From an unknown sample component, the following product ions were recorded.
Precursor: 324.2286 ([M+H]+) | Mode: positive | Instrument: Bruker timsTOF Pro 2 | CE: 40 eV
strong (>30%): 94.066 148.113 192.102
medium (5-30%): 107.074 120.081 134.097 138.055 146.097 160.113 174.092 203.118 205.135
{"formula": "C17H29N3O3", "name": "5-[1-(3-ethoxy-2-hydroxypropyl)piperidin-2-yl]-N,1-dimethyl-1H-pyrrole-2-carboxamide", "smiles": "c1cc(C2CCCCN2CC(O)COCC)n(C)c1C(=O)NC"}
